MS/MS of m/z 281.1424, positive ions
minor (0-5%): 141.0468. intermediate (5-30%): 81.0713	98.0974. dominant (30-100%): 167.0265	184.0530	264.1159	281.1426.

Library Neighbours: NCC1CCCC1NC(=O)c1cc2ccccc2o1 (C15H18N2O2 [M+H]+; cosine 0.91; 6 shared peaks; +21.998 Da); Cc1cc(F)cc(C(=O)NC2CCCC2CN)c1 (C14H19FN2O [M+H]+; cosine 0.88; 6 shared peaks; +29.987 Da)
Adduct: [M+H]+
Formula: C15H21ClN2O
Fragments: 264.1159 C15H19ClNO+; 184.0530 C9H11ClNO+; 167.0265 C9H8ClO+
Neutral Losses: H3N (ammonia) to 264.1159
Smiles: Cc1cc(Cl)c(C(=O)NC2CCC(CN)C2)cc1C
Instrument: Bruker timsTOF Pro 2
Collision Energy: 20 eV
Ccs: 173.7
